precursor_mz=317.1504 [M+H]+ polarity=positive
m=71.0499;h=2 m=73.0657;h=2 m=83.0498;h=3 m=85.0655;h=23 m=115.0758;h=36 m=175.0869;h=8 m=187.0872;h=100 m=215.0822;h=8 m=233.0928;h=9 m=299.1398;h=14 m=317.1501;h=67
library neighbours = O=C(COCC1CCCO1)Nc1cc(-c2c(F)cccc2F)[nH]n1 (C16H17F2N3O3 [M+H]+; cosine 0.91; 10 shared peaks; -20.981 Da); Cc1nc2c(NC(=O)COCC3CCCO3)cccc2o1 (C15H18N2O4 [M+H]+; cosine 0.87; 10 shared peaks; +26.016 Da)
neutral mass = 316.1423
formula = C17H20N2O4
fragments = 299.1398 C17H19N2O3+, 233.0928 C12H13N2O3+, 215.0822 C12H11N2O2+, 187.0872 C11H11N2O+, 175.0869 C10H11N2O+, 115.0758 C6H11O2+, 85.0655 C5H9O+
smiles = c1ccc(NC(=O)COCC2CCCO2)c(-c2ncc(C)o2)c1
instrument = Bruker timsTOF Pro 2
collision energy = 20 eV
ccs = 172.7
